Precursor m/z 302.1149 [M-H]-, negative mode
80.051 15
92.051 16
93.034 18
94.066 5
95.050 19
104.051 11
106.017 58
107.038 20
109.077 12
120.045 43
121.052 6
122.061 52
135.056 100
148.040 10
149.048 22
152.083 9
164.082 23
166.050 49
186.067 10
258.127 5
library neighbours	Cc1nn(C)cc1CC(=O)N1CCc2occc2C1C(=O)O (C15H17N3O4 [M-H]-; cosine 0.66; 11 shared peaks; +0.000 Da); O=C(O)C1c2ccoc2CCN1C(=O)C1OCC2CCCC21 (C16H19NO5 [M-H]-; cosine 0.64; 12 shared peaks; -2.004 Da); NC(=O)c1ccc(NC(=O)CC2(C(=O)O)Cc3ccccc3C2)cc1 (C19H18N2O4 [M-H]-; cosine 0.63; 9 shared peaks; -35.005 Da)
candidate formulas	C15H17N3O4 (+0.9 ppm), C10H17F4N3O3 (+5.2 ppm), C7H22ClN7O2S (-7.4 ppm); 37 CHNOPSFCl formulas within 10 ppm
formula	C15H17N3O4
smiles	CCn1cc(CC(=O)N2CCc3occc3C2C(=O)O)cn1
instrument	Bruker timsTOF Pro 2
collision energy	40 eV
ccs	241.1
